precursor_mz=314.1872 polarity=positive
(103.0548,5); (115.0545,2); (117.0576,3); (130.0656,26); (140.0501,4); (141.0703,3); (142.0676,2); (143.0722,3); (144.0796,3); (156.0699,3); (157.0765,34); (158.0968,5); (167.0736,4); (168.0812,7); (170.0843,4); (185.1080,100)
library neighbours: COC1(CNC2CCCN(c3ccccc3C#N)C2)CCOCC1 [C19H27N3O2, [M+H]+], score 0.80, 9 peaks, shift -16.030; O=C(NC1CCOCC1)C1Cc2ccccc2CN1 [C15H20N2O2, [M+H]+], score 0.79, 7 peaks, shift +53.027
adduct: [M+H]+
candidate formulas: C18H23N3O2 (+2.9 ppm), C13H23F4N3O (+7.0 ppm), C15H27N3O2S (-7.9 ppm); 26 CHNOPSFCl formulas within 10 ppm
formula: C18H23N3O2
smiles: CCn1cc(CN2CCCC2CC(=O)O)c(-c2ccccc2)n1
instrument: Bruker timsTOF Pro 2
collision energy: 40 eV
ccs: 173.1
